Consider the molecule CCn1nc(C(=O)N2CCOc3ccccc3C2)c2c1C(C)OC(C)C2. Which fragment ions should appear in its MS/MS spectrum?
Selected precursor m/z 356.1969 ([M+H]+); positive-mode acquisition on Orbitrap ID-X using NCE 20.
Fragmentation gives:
205.0971	5
207.1129	22
225.1235	56
250.1209	5
250.1550	100
356.1967	24
